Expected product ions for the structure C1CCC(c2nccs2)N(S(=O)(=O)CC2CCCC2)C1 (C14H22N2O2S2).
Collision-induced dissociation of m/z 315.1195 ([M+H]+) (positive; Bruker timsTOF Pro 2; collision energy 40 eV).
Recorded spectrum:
# Abundant
152.0539 [C8H10NS+] 86.0064 [C3H4NS+] 84.0811 [C5H10N+] 83.0856 [C6H11+]
# Less abundant
230.1193 166.1599 148.0436 [C5H10NO2S+] 124.0227 [C6H6NS+]
# Low abundance
315.1191 [C14H23N2O2S2+] 154.0496 137.0294 [C7H7NS+] 112.0220 [C5H6NS+]
Collision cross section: 169.4
